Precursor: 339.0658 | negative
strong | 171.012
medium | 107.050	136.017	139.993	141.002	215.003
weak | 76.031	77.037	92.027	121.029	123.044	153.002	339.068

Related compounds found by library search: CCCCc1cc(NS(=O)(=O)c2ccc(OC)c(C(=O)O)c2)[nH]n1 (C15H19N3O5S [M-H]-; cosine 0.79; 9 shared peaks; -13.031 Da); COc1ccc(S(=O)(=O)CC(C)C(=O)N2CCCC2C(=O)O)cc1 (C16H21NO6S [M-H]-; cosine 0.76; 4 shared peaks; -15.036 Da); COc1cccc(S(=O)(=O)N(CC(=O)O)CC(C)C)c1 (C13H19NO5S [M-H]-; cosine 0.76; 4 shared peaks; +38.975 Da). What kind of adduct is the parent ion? [M-H]-. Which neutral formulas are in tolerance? C14H16N2O6S (+0.5 ppm), C14H17Cl2F3N2 (+2.9 ppm), C10H18ClN4O5P (+8.1 ppm), C11H20N2O6S2 (-9.4 ppm); 115 CHNOPSFCl formulas within 10 ppm. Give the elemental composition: C14H16N2O6S. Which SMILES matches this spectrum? CCc1noc(C)c1NS(=O)(=O)c1ccc(OC)c(C(=O)O)c1. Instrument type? Bruker timsTOF Pro 2. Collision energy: stepped 20/40/60 eV. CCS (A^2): 189.0.
